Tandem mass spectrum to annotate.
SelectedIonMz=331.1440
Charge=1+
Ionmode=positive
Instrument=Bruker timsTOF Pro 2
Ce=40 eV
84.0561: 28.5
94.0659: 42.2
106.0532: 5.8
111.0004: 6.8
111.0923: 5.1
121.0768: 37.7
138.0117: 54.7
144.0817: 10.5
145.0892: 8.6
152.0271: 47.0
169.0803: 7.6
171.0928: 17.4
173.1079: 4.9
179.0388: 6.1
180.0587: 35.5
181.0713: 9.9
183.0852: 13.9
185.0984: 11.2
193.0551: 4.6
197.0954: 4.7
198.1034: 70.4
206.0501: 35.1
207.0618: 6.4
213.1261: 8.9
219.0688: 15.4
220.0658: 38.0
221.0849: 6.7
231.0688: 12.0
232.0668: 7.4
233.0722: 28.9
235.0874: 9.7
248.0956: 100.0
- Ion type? [M+H]+
- neutral_monoisotopic_mass: 330.1360
- Which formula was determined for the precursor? C16H20ClN6+
- Note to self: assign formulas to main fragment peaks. 248.0956 C13H15ClN3+; 220.0658 C11H11ClN3+; 198.1034 C12H12N3+; 121.0768 C7H9N2+; 94.0659 C6H8N+
- For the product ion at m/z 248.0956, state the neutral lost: C3H5N3
- What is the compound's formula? C16H19ClN6
- What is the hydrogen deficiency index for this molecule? 10
- Any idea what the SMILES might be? CC(C)c1c(NCc2ncnn2C)cnn1-c1ccccc1Cl
- Common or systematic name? 1-(2-chlorophenyl)-N-[(1-methyl-1H-1,2,4-triazol-5-yl)methyl]-5-(propan-2-yl)-1H-pyrazol-4-amine
